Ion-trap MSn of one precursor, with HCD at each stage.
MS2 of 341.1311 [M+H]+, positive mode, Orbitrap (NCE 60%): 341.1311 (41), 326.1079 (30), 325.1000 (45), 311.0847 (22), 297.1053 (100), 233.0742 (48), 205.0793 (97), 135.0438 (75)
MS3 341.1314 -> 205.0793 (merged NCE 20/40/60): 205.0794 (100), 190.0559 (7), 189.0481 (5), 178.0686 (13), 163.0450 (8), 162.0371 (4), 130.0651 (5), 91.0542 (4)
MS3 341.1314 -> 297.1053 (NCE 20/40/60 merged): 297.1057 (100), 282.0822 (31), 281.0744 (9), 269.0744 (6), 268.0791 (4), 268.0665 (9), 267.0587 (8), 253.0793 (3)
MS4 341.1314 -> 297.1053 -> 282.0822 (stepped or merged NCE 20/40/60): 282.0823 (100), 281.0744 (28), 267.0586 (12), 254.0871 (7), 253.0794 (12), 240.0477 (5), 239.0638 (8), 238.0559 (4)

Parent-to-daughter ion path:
C19H21N2O2S+ -(C8H8O2)-> C11H13N2S+
C19H21N2O2S+ -(C2H4O)-> C17H17N2OS+ -(CH3)-> C16H14N2OS+
- Identify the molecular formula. C19H20N2O2S
- Structure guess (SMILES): CCc1c(C)nc2sc(C(=O)c3ccc(OC)cc3)c(N)c2c1C
